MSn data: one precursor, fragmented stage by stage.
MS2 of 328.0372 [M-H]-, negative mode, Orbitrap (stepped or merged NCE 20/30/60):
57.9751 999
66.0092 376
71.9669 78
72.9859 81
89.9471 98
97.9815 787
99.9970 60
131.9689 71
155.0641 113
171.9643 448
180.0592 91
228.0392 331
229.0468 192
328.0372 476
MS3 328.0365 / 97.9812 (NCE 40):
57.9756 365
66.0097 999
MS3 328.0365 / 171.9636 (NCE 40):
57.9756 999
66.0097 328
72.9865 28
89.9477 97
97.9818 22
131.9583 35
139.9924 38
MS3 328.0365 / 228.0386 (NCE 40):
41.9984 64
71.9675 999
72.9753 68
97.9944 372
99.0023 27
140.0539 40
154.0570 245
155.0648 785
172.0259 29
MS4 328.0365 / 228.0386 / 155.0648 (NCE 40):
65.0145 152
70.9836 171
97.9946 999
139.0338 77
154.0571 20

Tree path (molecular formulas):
C11H14N5OS3-, minus C9H14N2OS2 gives C2N3S-
C11H14N5OS3-, minus C7H12N2S gives C4H2N3OS2-
- So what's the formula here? C11H15N5OS3
- Write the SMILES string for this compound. CC(C)(C)c1csc(NC(=O)CSc2nnc(N)s2)n1
